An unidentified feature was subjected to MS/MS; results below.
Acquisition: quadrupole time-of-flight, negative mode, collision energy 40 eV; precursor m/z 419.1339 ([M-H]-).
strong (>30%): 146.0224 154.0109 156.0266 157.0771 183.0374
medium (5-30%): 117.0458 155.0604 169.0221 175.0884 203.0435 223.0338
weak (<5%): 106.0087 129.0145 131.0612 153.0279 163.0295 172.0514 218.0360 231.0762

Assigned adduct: [M-H]-. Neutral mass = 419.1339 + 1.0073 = 420.1412 Da.
Formula: C20H19F3N4O3, +0.6 ppm, RDBE 12 (one of 197 candidates at 10 ppm).
Diagnostic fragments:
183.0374 C8H5F2N2O-, loss of C12H13FN2O2
157.0771 C10H9N2-, loss of C10H9F3N2O3
156.0266 C7H4F2NO-, loss of C13H14FN3O2
154.0109 C7H2F2NO-, loss of C13H16FN3O2
146.0224 C6H3F3N-, loss of C14H15N3O3
We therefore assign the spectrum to O=C(CNc1ccccc1N1CCCC1=O)NCC(=O)Nc1ccc(F)c(F)c1F, a compound of formula C20H19F3N4O3.
